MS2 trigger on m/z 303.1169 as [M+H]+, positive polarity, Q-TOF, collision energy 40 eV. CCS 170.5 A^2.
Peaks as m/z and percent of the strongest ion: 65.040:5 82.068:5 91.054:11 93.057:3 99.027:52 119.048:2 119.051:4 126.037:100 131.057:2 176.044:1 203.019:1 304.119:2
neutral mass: 302.1089
fragments: 126.037 C6H8NS+, 91.054 C7H7+, 65.040 C5H5+
diagnostic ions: 91.054 = benzyl/tropylium
formula: C16H18N2O2S
rdbe: 9
smiles: CCc1cnc(CN(C)C(=O)C2Cc3ccccc3O2)s1
